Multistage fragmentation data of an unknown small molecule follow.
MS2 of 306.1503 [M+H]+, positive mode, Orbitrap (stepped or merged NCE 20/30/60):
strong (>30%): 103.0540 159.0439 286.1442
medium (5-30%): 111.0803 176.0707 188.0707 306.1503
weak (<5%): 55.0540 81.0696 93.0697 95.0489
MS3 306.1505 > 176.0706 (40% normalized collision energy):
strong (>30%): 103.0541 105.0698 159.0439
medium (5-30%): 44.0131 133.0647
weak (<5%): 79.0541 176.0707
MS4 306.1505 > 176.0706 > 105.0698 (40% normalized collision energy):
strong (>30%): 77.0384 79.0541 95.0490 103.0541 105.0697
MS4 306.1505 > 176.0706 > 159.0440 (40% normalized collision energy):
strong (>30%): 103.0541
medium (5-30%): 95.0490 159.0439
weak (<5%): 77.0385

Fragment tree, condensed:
C17H21FNO3+ -(C7H11FO)-> C10H10NO2+ -(C2HNO2)-> C8H9+
C17H21FNO3+ -(C7H11FO)-> C10H10NO2+ -(H3N)-> C10H7O2+
1. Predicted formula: C17H20FNO3
2. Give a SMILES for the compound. Cc1cccc2oc(C(=O)NCC3(CF)CCOCC3)cc12
